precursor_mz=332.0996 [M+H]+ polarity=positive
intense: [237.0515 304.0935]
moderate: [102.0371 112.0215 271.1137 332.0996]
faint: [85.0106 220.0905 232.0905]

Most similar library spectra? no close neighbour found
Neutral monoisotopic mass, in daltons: 331.0925
Formulas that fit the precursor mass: C15H17N5S2 (-0.6 ppm), C20H11F2N3 (+0.7 ppm), C7H10F5N9O (-1.6 ppm), C13H21Cl2F2NO2 (+1.8 ppm), C10H17F3N3O4P (+4.4 ppm); 33 CHNOPSFCl formulas within 5 ppm
What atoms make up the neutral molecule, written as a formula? C15H17N5S2
What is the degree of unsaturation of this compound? 10
SMILES: Cc1nnsc1CNc1ncnc2sc3c(c12)CCC(C)C3
Instrument: Orbitrap ID-X
Which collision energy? NCE 15
